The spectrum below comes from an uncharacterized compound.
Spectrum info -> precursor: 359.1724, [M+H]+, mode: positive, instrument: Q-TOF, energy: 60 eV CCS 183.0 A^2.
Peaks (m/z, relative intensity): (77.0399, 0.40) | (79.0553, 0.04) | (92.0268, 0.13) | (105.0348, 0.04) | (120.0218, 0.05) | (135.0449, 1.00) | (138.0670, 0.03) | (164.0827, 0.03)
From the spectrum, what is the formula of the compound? C18H22N4O4. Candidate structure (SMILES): COc1ccccc1C(=O)N1CCOC(CNc2nccn(C)c2=O)C1.
